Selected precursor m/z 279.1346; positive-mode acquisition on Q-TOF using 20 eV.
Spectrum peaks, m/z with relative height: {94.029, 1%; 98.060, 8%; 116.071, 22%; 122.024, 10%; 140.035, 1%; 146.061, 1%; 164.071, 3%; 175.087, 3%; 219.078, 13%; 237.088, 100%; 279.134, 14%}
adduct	[M+H]+
precursor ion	C14H19N2O4+
formula	C14H18N2O4
groups	carboxylic acid; amide; pyridine; pyrrolidine
smiles	CC(C)Oc1cccnc1C(=O)N1CCC(C(=O)O)C1
